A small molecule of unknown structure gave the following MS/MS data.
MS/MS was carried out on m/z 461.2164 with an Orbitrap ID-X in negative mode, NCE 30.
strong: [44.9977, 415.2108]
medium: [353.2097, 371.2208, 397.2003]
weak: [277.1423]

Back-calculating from [M+HCOO]-, 461.2164 - 44.9982 yields a neutral mass of 416.2182 Da.
51 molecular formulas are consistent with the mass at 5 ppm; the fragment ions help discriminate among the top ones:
C25H33FO2S -0.8 ppm, 100%
C18H33N4O5P -1.6 ppm, 100%
C24H32O6 -4.1 ppm, 100%
Tie-break: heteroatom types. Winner C24H32O6 (-4.1 ppm, RDBE 9); runner-up C25H33FO2S needs more element kinds.
Fragment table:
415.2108 C24H31O6-, loss of formic acid from the adduct (CH2O2)
397.2003 C24H29O5-, loss of CH4O3
371.2208 C23H31O4-, loss of C2H2O4
353.2097 C23H29O3-, loss of C2H4O5
277.1423 C16H21O4-, loss of C9H12O4
Annotated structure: Arenobufagin (C24H32O6), CC12CCC(O)CC1CCC1C2C(O)C(=O)C2(C)C(c3ccc(=O)oc3)CCC12O
NP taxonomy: Terpenoids; Steroids; Bufadienolides
From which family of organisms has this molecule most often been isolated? Bufonidae
